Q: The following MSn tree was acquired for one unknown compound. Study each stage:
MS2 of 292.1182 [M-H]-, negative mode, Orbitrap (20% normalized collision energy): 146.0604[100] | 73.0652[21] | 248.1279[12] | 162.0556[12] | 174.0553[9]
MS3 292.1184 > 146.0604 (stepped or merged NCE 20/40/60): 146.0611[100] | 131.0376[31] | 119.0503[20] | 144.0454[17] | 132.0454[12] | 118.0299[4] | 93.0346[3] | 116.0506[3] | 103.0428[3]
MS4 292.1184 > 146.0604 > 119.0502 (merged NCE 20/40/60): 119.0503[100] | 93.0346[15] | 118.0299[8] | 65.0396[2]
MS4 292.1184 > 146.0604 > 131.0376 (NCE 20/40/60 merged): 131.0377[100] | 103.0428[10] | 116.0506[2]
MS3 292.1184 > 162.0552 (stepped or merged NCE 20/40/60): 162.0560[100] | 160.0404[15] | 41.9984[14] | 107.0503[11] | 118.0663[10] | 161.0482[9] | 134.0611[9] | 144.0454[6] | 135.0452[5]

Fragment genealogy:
C15H18NO5- -(C6H10O4)-> C9H8NO- -(CHN)-> C8H7O-
C15H18NO5- -(C6H10O4)-> C9H8NO- -(CH3)-> C8H5NO-
C15H18NO5- -(C6H10O3)-> C9H8NO2-
- Molecular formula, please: C15H19NO5
- Structure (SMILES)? CC(C)(C)OC(=O)N1CCc2cc(O)ccc2C1C(=O)O
